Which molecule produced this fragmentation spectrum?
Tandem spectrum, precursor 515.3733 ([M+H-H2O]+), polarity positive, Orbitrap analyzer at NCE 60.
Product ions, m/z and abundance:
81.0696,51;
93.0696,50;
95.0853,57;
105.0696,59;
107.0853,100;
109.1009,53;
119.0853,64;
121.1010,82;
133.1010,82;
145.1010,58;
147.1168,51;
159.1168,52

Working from [M+H-H2O]+: M = 515.3733 + 17.0033 = 532.3766 Da.
Filtering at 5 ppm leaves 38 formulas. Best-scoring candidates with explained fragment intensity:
C32H52O6 +0.4 ppm, 100%
C33H56OS2 -1.3 ppm, 100%
C33H48N4O2 -2.1 ppm, 100%
C30H51F3O4 +5.0 ppm, 100%
Rather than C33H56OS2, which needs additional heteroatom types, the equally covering C32H52O6 is selected (+0.4 ppm, RDBE 7).
Top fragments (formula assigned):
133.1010 C10H13+, loss of C22H38O5
121.1010 C9H13+, loss of C23H38O5
119.0853 C9H11+, loss of C23H40O5
107.0853 C8H11+, loss of C24H40O5
105.0696 C8H9+, loss of C24H42O5
The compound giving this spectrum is alisol A 24-acetate, C32H52O6, SMILES CC(=O)OC(C(O)CC(C)C1=C2CC(O)C3C4(C)CCC(=O)C(C)(C)C4CCC3(C)C2(C)CC1)C(C)(C)O.
Known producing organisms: Phellodendron amurense, Alisma plantago-aquatica
